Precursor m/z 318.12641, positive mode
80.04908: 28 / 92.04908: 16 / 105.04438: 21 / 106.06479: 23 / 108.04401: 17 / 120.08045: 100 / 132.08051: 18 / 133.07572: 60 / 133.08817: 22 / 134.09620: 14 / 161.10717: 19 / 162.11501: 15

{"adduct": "[M+H]+", "neutral_mass": "317.1198", "formula": "C16H19N3O2S", "fragments": "161.10717 C10H13N2+, 133.08817 C9H11N+, 133.07572 C8H9N2+, 132.08051 C9H10N+, 120.08045 C8H10N+, 106.06479 C7H8N+, 105.04438 C6H5N2+, 80.04908 C5H6N+", "smiles": "Nc1ccc(S(=O)(=O)N2CCCCC2c2cccnc2)cc1", "instrument": "Orbitrap ID-X", "collision_energy": "NCE 60"}
